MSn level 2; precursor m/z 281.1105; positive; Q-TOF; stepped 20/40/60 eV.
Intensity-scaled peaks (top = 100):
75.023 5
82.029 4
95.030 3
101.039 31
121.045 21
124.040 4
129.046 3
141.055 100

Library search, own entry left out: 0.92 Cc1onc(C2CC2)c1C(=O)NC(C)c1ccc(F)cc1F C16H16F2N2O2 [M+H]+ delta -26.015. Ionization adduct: [M+H]+. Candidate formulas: C14H14F2N2O2 (+3.2 ppm), C7H11F3N8O (+8.7 ppm), C13H16N2O5 (-9.6 ppm); 29 CHNOPSFCl formulas within 10 ppm. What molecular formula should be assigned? C14H14F2N2O2. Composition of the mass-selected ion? C14H15F2N2O2+. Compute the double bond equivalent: 8. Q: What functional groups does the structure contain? amide, benzene ring, aryl fluoride. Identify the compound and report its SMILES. Cc1noc(C)c1C(=O)NC(C)c1ccc(F)cc1F. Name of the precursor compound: N-[1-(2,4-difluorophenyl)ethyl]-3,5-dimethyl-1,2-oxazole-4-carboxamide.
